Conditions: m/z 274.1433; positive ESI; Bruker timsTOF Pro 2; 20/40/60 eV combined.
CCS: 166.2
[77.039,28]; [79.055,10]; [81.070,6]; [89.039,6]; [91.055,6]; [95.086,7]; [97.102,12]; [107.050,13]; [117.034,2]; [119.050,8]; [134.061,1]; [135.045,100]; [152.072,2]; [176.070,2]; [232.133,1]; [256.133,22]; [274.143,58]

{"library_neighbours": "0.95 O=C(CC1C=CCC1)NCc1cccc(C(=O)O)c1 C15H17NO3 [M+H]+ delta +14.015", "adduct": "[M+H-CH3OH]+", "neutral_mass": "305.1627", "candidate_formulas": "C12H24ClN5O2 (+1.3 ppm), C17H23NO4 (-1.5 ppm), C18H24FNS (+2.9 ppm), C10H20FN7O3 (+3.5 ppm); 18 CHNOPSFCl formulas within 10 ppm", "formula": "C17H23NO4", "diagnostic_ions": "91.055 = benzyl/tropylium, 77.039 = phenyl", "smiles": "C1(CC(=O)NCc2cccc(C(=O)O)c2)CCCC(OC)C1", "name": "3-{[2-(3-methoxycyclohexyl)acetamido]methyl}benzoic acid"}
